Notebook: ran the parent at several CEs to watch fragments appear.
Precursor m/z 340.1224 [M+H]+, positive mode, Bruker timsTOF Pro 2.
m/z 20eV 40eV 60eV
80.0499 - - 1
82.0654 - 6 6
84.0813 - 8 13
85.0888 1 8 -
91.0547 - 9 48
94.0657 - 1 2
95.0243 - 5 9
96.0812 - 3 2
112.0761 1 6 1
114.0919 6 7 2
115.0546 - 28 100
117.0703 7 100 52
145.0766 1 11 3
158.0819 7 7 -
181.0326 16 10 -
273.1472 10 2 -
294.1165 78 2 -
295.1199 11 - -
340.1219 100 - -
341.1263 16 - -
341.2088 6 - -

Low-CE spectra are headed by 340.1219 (C16H22NO5S+); high-CE spectra are headed by 115.0546 (C9H7+).
Formula: C16H21NO5S. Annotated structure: O=C(O)C(O)C1CCN(S(=O)(=O)c2ccc3c(c2)CCC3)CC1.
